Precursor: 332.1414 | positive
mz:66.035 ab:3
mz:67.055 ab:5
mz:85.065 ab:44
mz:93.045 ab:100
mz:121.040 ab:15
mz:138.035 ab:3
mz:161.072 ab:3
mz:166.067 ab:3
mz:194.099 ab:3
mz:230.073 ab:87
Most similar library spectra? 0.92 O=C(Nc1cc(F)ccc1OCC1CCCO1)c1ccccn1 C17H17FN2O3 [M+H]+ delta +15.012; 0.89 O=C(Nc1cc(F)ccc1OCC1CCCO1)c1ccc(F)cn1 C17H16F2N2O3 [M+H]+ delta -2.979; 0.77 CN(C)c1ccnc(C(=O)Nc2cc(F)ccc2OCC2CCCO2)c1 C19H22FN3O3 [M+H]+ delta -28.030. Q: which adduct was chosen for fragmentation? [M+H]+. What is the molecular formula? C17H18FN3O3. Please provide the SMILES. Cc1cnc(C(=O)Nc2cc(F)ccc2OCC2CCCO2)cn1. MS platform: Bruker timsTOF Pro 2. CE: 40 eV. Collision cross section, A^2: 173.7.
